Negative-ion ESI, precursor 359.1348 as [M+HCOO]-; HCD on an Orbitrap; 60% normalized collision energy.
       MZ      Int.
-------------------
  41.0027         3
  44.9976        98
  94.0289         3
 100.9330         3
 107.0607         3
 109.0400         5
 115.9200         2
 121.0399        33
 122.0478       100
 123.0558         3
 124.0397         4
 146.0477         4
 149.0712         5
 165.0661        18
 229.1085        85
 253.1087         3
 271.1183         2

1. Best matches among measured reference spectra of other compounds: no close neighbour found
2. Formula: C16H18N4O3
3. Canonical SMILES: CC(=O)Nc1ccc(Oc2ccc(NC(C)=O)c(N)c2)cc1N
